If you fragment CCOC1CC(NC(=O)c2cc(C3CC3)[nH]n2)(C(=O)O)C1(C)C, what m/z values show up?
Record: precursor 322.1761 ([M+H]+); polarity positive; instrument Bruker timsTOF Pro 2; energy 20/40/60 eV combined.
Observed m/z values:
77.0396 15 C6H5+
96.0816 6 C6H10N+
97.0656 5 C6H9O+
125.0971 5 C8H13O+
135.0562 96 C7H7N2O+
142.1238 5 C8H16NO+
204.0773 4 C10H10N3O2+
230.1294 37 C13H16N3O+
258.1243 22 C14H16N3O2+
276.1707 100 C15H22N3O2+
304.1662 5 C16H22N3O3+
322.1764 9 C16H24N3O4+
CCS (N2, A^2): 177.5
